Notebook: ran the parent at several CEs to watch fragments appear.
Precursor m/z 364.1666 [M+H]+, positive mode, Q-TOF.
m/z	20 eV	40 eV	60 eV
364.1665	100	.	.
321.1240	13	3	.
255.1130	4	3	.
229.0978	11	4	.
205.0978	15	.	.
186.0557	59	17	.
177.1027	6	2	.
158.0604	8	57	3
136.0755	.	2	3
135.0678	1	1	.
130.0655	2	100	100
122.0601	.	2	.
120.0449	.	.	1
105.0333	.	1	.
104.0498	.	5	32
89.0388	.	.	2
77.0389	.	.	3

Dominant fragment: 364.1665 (C21H22N3O3+) at low energy, 130.0655 (C9H8N+) at high energy.
Question: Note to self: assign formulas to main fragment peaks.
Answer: 321.1240 C19H17N2O3+; 229.0978 C13H13N2O2+; 205.0978 C11H13N2O2+; 186.0557 C11H8NO2+; 158.0604 C10H8NO+; 130.0655 C9H8N+; 104.0498 C7H6N+
Question: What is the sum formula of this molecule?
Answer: C21H21N3O3
Question: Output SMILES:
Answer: c1ccccc1-c1nc(C)c(C(=O)N2CCN(c3ccc(O)cc3)CC2)o1
